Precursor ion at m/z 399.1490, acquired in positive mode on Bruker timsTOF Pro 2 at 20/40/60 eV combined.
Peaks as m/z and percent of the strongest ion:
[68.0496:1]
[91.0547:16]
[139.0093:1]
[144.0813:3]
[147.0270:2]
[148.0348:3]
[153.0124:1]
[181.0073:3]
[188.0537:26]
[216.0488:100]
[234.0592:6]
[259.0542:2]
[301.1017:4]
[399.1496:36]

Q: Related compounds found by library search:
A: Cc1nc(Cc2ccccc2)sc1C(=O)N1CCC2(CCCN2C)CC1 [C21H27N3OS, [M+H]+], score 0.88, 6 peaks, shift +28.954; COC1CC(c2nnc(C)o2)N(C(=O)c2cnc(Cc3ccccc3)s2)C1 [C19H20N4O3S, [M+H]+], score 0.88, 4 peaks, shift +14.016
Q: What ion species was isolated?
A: [M+H]+
Q: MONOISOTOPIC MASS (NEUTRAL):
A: 398.1413
Q: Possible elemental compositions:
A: C20H19F5N2O (-0.1 ppm), C13H27F4N2O3PS (+0.3 ppm), C13H22N10OS2 (-0.6 ppm), C20H22N4O3S (+1.2 ppm), C16H24F2O9 (+7.2 ppm); 144 CHNOPSFCl formulas within 10 ppm
Q: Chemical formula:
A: C20H22N4O3S
Q: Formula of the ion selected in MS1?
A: C20H23N4O3S+
Q: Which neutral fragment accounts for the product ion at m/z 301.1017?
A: C4H6N2O
Q: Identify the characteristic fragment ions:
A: 91.0547 = benzyl/tropylium
Q: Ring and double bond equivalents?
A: 12
Q: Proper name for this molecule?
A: (3R,5R)-1-(2-benzyl-4-methyl-1,3-thiazole-5-carbonyl)-5-(5-ethyl-1,3,4-oxadiazol-2-yl)pyrrolidin-3-ol
Q: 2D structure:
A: CCc1nnc(C2CC(O)CN2C(=O)c2sc(Cc3ccccc3)nc2C)o1
